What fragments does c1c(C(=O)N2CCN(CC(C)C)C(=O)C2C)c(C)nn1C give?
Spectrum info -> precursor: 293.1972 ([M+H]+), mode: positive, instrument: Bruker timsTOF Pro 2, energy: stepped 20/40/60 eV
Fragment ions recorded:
strong (>30%): 123.0562 [C6H7N2O+]
medium (5-30%): 166.0988 [C8H12N3O+] 222.1607 [C12H20N3O+] 293.1977 [C15H25N4O2+]
weak (<5%): 100.1127 [C6H14N+] 169.1347 [C9H17N2O+]
CCS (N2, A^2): 172.8
